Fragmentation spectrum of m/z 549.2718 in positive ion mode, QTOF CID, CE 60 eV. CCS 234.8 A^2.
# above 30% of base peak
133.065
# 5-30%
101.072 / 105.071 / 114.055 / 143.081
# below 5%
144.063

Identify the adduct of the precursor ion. [2M+H]+. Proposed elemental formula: C15H18N2O3. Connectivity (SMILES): CC(=O)N1CC(C(=O)NC2CCc3c(O)cccc32)C1.
